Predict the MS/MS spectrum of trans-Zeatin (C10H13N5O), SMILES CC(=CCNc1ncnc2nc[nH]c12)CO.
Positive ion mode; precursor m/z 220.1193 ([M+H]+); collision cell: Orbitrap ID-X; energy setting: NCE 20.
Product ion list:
mz_array = [136.061, 220.119, 202.108, 148.061, 43.018, 185.082];
intensity_array = [100, 95, 32, 16, 6, 6];
assignment = ["C5H6N5+", "C10H14N5O+", "C10H12N5+", "C6H6N5+", "", "C10H9N4+"]
